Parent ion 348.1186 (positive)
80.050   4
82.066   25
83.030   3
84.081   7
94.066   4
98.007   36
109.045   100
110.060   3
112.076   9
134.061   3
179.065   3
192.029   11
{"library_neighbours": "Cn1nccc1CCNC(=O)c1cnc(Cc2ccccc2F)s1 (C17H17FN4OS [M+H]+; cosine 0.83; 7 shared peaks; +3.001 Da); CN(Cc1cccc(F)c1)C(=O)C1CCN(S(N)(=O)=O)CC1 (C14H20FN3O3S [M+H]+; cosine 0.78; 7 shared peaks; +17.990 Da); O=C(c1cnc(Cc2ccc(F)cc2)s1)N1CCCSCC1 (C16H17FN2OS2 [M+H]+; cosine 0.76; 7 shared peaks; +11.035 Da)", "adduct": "[M+H]+", "neutral_mass": "347.1104", "formula": "C17H18FN3O2S", "fragments": "192.029 C10H7FNS+; 112.076 C6H10NO+; 109.045 C7H6F+; 84.081 C5H10N+; 82.066 C5H8N+", "smiles": "c1nc(Cc2ccc(F)cc2)sc1C(=O)N1CCC(C(N)=O)CC1", "name": "1-{2-[(4-fluorophenyl)methyl]-1,3-thiazole-5-carbonyl}piperidine-4-carboxamide", "instrument": "Bruker timsTOF Pro 2", "collision_energy": "60 eV", "ccs": "183.7"}
